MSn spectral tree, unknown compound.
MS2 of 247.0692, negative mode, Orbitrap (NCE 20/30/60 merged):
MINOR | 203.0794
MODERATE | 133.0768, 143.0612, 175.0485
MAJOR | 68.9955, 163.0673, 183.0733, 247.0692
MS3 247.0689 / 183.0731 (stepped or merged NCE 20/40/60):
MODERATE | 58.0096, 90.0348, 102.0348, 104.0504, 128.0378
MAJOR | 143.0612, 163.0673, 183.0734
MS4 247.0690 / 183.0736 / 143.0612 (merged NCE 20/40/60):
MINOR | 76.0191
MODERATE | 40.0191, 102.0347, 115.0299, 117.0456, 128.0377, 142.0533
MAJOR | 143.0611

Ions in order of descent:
C10H10F3N2O2-, minus CHFO2 gives C9H9F2N2-, minus F2H2 gives C9H7N2-
Adduct: [M-H]-
Formula: C10H11F3N2O2
Smiles: CC(C(=O)O)n1nc(C(F)(F)F)c2c1CCC2
